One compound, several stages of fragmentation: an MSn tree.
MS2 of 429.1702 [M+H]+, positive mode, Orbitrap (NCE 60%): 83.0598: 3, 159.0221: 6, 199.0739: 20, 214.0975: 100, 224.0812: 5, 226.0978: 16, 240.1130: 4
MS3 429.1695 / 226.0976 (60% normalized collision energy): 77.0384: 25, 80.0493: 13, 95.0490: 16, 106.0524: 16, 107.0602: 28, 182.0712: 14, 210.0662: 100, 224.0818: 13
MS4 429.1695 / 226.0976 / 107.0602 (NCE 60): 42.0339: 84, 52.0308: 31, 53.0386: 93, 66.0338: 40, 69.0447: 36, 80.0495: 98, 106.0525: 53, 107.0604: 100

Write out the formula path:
C20H25N6O3S+, minus C7H13N3O2S gives C13H12N3O+
1. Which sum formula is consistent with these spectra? C20H24N6O3S
2. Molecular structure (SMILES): COc1ccccc1-c1ccc(N2CC(N(C)S(=O)(=O)c3c(C)n[nH]c3C)C2)nn1
